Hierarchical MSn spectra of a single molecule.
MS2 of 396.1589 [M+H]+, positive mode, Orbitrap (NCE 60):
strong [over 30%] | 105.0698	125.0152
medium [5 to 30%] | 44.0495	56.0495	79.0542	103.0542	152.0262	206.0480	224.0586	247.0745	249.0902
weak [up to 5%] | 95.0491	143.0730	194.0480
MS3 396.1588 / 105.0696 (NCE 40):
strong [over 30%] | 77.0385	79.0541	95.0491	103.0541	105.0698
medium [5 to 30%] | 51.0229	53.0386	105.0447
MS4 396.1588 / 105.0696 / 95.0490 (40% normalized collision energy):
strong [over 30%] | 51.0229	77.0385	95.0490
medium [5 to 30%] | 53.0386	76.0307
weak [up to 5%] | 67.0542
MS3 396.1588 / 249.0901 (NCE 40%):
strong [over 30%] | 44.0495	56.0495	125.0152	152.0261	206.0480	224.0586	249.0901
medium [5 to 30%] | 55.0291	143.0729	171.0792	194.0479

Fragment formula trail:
C21H23ClN5O+, minus C13H14ClN5O gives C8H9+
C21H23ClN5O+, minus C9H9NO gives C12H14ClN4+
Provide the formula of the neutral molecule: C21H22ClN5O. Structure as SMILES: CC(NC(=O)N1CCn2c(Cc3ccccc3Cl)nnc2C1)c1ccccc1.
